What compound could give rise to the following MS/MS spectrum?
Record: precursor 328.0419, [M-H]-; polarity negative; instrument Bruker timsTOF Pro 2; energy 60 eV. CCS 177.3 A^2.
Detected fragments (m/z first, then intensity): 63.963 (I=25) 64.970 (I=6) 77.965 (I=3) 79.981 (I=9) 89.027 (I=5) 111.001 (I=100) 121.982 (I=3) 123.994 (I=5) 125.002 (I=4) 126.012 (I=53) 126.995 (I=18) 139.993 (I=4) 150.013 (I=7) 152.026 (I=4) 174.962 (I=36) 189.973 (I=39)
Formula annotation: C14H16ClNO4S. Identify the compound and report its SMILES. C(=O)(O)c1ccc(S(=O)(=O)NC2CCCC3CC32)c(Cl)c1.
